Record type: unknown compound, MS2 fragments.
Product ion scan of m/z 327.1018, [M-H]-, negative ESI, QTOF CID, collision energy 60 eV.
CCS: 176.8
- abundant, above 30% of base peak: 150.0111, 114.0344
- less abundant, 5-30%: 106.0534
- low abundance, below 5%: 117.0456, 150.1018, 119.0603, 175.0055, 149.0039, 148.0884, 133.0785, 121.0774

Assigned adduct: [M-H]-. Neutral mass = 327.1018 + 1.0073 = 328.1091 Da.
Formula: C17H17ClN4O, 0.0 ppm, RDBE 11 (one of 68 candidates at 10 ppm).
Can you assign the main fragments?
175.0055 C9H4ClN2-, loss of C8H12N2O
150.1018 C8H12N3-, loss of C9H4ClNO
150.0111 C8H5ClN-, loss of C9H11N3O
119.0603 C7H7N2-, loss of C10H9ClN2O
117.0456 C7H5N2-, loss of C10H11ClN2O
114.0344 C8H4N-, loss of C9H12ClN3O
106.0534 C6H6N2-, loss of C11H10ClN2O
Identified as O=C(c1cc2cc(Cl)ccc2[nH]1)N1CCCCC1c1ncc[nH]1 (molecular formula C17H17ClN4O).
